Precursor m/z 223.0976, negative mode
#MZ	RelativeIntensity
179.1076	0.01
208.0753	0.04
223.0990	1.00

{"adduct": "[M+HCOO]-", "neutral_mass": "178.0994", "candidate_formulas": "C11H14O2 (+0.1 ppm), C6H15ClN4 (+4.9 ppm)", "formula": "C11H14O2", "instrument": "Orbitrap ID-X", "collision_energy": "20% (normalized)"}
